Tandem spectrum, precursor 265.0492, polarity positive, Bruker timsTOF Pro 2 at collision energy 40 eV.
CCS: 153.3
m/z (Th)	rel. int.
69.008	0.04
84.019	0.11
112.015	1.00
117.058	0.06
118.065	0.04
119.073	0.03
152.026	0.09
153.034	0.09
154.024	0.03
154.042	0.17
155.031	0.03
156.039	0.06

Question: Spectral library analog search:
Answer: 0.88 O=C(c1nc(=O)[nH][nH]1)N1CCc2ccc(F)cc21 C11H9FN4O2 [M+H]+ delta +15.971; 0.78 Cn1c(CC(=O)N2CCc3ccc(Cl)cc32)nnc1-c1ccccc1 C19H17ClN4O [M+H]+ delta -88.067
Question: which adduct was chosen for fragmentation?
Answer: [M+H]+
Question: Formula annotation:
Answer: C11H9ClN4O2
Question: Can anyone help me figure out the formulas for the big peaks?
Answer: 154.042 C8H9ClN+, 112.015 C3H2N3O2+, 84.019 C2H2N3O+
Question: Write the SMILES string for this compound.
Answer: O=C(c1nc(=O)[nH][nH]1)N1CCc2c(Cl)cccc21
